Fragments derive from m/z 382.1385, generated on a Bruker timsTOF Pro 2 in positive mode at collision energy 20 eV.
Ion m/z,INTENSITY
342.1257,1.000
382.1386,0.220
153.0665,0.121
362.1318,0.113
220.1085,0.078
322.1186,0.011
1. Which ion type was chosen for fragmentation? [M+H]+
2. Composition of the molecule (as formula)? C18H18F3N3O3
3. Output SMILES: O=C(NCCOc1ccc(C(F)(F)F)cc1)c1ncoc1C1C2CNC1C2
